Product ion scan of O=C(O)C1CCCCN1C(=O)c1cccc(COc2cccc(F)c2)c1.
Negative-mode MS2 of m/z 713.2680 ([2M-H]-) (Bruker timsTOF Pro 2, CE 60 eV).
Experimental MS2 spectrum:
Mass: 312.1402,216.1021,188.1078,123.0249,111.0250,95.0294
abundance: 5,12,10,6,100,6
